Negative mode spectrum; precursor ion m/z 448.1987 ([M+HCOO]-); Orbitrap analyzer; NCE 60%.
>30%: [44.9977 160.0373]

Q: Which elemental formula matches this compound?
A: C23H25N5O2
Q: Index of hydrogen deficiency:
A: 14
Q: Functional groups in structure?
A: amide, benzene ring, pyrrolidine
Q: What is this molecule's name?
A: 2-(3,5-dimethyl-1,2-oxazol-4-yl)-1-[5-(6-phenylpyridazin-3-yl)-octahydropyrrolo[3,4-c]pyrrol-2-yl]ethan-1-one
Q: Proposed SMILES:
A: Cc1noc(C)c1CC(=O)N1CC2CN(c3ccc(-c4ccccc4)nn3)CC2C1
